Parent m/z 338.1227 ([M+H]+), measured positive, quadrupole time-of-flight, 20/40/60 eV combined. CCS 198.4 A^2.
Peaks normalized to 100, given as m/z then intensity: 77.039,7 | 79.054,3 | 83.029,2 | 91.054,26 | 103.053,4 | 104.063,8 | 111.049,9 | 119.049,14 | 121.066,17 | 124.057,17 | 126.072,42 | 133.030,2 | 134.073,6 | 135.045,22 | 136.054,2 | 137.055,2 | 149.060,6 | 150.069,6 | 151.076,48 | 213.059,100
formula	C17H20FNO3S
smiles	COc1cc(C(C)Nc2ccc(C)c(F)c2)ccc1S(C)(=O)=O
